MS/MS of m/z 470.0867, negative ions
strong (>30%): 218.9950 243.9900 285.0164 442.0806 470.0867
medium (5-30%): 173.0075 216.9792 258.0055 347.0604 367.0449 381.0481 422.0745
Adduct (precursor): [M-H]-
Write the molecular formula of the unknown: C17H19F2N7O3S2
Can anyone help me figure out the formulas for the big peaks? 173.0075 C7H6FO2S-
Write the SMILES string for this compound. O=S(C)(=O)c1ccc(-c2sc(NC(=O)NCCc3nnn(CCF)n3)nc2C)cc1F
So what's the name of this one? NVP-QAV-572
Instrument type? Orbitrap ID-X, MSn scans merged into one pseudo-MS2
Which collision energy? NCE 20/30/40/60 merged
